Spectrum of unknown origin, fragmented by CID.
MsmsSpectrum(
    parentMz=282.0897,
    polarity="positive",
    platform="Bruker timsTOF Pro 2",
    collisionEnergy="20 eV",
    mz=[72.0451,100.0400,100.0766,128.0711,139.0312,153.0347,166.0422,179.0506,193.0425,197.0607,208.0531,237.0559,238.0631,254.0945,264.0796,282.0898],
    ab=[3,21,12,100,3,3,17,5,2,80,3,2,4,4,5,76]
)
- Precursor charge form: [M+H]+
- Give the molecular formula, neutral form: C14H16ClNO3
- Detected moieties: lactone; tertiary amine; benzene ring; morpholine; aryl chloride
- Substance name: 3-[2-(4-chlorophenyl)morpholin-4-yl]oxolan-2-one
- Structure, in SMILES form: O=C1OCCC1N1CCOC(c2ccc(Cl)cc2)C1
